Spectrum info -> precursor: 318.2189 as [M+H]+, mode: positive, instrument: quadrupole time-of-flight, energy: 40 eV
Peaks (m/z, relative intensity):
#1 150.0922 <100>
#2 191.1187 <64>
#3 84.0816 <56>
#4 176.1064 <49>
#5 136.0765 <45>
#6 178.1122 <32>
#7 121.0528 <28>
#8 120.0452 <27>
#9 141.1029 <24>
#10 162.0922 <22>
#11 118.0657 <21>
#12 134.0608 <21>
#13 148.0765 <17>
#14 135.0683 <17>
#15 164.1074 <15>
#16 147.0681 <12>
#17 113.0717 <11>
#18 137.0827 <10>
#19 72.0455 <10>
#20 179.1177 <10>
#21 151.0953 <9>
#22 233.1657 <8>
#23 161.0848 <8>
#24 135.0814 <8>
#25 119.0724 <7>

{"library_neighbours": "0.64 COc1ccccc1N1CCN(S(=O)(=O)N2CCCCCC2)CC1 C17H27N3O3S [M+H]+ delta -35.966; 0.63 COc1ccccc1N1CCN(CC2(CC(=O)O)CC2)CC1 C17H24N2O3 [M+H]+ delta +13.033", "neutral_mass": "317.2103", "candidate_formulas": "C15H28FN3O3 (+0.5 ppm), C17H32ClNO2 (-1.7 ppm), C18H27N3O2 (+4.1 ppm); 13 CHNOPSFCl formulas within 10 ppm", "formula": "C18H27N3O2", "precursor_ion": "C18H28N3O2+", "fragments": "191.1187 C11H15N2O+, 176.1064 C11H14NO+, 150.0922 C9H12NO+, 136.0765 C8H10NO+, 84.0816 C5H10N+", "name": "N-cyclopropyl-2-[4-(2-methoxyphenyl)-7-methyl-1,4-diazepan-1-yl]acetamide", "smiles": "COc1ccccc1N1CCC(C)N(CC(=O)NC2CC2)CC1"}
